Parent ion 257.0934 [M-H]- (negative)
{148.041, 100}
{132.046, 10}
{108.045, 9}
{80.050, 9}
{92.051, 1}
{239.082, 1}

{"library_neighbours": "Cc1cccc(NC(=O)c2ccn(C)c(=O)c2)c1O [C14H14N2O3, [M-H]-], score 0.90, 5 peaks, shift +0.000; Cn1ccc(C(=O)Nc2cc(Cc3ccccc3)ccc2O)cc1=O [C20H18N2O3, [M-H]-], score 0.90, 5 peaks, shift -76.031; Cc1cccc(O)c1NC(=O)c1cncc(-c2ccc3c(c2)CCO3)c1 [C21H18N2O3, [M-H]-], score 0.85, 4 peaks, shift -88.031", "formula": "C14H14N2O3", "fragments": "148.041 C8H6NO2-, 132.046 C8H6NO-, 108.045 C6H6NO-, 80.050 C5H6N-", "groups": "amide, phenol, benzene ring, pyridine", "smiles": "Cc1ccc(O)c(NC(=O)c2ccn(C)c(=O)c2)c1", "instrument": "Bruker timsTOF Pro 2", "collision_energy": "40 eV", "ccs": "161.9"}
